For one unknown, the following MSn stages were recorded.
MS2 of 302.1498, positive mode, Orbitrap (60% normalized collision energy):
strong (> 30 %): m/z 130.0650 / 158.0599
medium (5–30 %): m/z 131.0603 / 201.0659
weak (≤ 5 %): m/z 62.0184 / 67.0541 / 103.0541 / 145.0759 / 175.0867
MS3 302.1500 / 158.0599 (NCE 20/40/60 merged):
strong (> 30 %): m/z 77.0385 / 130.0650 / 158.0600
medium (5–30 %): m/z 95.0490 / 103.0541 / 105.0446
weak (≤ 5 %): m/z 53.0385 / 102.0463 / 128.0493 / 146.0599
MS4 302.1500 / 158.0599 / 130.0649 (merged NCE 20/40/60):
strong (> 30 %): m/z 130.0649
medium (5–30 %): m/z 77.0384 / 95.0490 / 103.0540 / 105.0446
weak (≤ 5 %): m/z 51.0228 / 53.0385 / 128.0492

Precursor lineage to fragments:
C16H20N3O3+, minus C6H12N2O2 gives C10H8NO+, minus CO gives C9H8N+
{"adduct": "[M+H]+", "formula": "C16H19N3O3", "smiles": "O=C(NCc1cccnc1-c1ccco1)NC1CCOCC1"}
